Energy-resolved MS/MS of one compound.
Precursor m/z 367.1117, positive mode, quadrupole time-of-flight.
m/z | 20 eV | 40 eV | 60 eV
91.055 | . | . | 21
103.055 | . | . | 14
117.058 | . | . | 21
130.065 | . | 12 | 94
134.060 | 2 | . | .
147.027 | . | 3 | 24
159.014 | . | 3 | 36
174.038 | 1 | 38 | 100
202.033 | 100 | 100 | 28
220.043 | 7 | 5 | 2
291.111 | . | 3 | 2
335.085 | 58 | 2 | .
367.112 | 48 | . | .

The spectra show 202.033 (C11H8NOS+) as the strongest signal at low energy, with 174.038 (C10H8NS+) taking its place at high energy.
Which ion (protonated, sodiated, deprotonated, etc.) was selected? [M+H]+
Determine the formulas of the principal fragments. 335.085 C19H15N2O2S+, 202.033 C11H8NOS+, 174.038 C10H8NS+, 159.014 C9H5NS+, 130.065 C9H8N+, 117.058 C8H7N+, 91.055 C7H7+
Based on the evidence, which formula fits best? C20H18N2O3S
Chemical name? methyl 2-[N-methyl-2-(4-methylphenyl)-1,3-thiazole-4-amido]benzoate
Annotated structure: COC(=O)c1ccccc1N(C)C(=O)c1csc(-c2ccc(C)cc2)n1
